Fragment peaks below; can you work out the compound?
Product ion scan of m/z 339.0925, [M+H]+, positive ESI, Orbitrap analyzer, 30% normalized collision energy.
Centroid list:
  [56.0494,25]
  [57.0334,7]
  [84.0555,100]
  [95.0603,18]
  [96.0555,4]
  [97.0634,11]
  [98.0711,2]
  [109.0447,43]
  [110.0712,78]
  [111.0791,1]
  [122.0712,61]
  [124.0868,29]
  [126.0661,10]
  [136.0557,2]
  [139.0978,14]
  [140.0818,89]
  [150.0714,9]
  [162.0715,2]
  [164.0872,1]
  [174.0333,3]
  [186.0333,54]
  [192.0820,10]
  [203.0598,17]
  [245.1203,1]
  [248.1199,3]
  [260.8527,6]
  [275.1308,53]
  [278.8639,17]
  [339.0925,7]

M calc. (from [M+H]+): 339.0925 - 1.0073 = 338.0852 Da
Formula: C14H15FN4O3S, +1.0 ppm, RDBE 9 (one of 52 candidates at 5 ppm).
Going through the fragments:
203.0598 C6H11N4O2S+, loss of C8H5FO
192.0820 C11H11FNO+, loss of C3H5N3O2S
186.0333 C6H8N3O2S+, loss of C8H8FNO
150.0714 C9H9FN+, loss of C5H7N3O3S
109.0447 C7H6F+, loss of C7H10N4O3S; fluorobenzyl
84.0555 C3H6N3+, loss of C11H10FNO3S
56.0494 C3H6N+, loss of C11H10FN3O3S
Fragment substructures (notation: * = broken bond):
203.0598 *N1CC(S(=O)(=O)c2nncn2C)C1
192.0820 *C1CN(C(=O)Cc2ccc(F)cc2)C1
186.0333 *CC(C*)S(=O)(=O)c1nncn1C
109.0447 *Cc1ccc(F)cc1
Correct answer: O=S(=O)(c1nncn1C)C1CN(C(=O)Cc2ccc(F)cc2)C1 with formula C14H15FN4O3S
